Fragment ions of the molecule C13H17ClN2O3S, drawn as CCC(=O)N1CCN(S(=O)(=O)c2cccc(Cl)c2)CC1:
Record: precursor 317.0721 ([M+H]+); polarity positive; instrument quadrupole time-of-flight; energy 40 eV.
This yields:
85.0770|1.00(C4H9N2+) 86.0844|0.37(C4H10N2+) 111.0004|0.02(C6H4Cl+) 261.0465|0.46(C10H14ClN2O2S+)
